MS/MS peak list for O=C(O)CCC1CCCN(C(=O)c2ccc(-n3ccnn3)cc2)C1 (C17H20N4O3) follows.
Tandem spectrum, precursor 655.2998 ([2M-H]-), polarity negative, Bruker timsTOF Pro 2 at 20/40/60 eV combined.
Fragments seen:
mass/charge | 116.0501 | 255.1503 | 299.1400 | 327.1461
Relative | 31 | 50 | 130 | 1000
ion | C8H6N- | - | - | C17H19N4O3-
CCS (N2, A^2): 245.7
